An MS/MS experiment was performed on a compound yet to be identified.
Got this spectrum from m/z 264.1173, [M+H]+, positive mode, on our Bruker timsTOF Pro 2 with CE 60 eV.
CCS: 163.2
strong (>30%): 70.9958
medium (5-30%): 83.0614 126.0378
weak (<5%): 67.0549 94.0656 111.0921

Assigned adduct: [M+H]+. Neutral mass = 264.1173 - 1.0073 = 263.1100 Da.
Taking C13H17N3OS from the 19 candidates at 10 ppm (+3.0 ppm error, RDBE 7).
Main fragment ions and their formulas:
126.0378 C6H8NS+, loss of C7H10N2O
83.0614 C4H7N2+, loss of C9H11NOS
Which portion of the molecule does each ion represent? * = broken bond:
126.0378 *Cc1csc(CC)n1
Record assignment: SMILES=CCc1nc(Cc2nc(C3CCCC3)no2)cs1; formula=C13H17N3OS
